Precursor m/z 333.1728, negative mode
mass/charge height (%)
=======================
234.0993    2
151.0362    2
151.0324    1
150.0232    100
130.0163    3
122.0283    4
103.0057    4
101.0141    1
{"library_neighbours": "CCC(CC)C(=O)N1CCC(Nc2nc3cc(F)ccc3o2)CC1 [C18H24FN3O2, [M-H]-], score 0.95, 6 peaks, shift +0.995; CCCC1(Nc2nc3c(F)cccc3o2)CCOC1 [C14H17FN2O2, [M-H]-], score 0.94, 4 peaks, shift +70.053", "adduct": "[M-H]-", "neutral_mass": "334.1805", "candidate_formulas": "C17H23FN4O2 (-1.3 ppm), C12H26N6O3S (+4.1 ppm), C11H25F3N4O4 (-8.1 ppm); 31 CHNOPSFCl formulas within 10 ppm", "formula": "C17H23FN4O2", "precursor_ion": "C17H22FN4O2-", "smiles": "CC(C)(C)NC(=O)N1CCC(Nc2nc3cc(F)ccc3o2)CC1", "instrument": "Bruker timsTOF Pro 2", "collision_energy": "60 eV", "ccs": "195.8"}
